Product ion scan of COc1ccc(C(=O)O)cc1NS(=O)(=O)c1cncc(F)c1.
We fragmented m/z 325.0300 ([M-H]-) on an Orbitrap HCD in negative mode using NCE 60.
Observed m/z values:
91.0184; I=4
96.0250; I=100
105.0214; I=2
123.0084; I=2
149.0112; I=3
151.0269; I=6
159.9867; I=36
173.0513; I=3
182.0478; I=2
183.0114; I=4
191.0381; I=5
200.0384; I=3
201.0463; I=38
202.0541; I=8
205.0411; I=3
245.0362; I=8
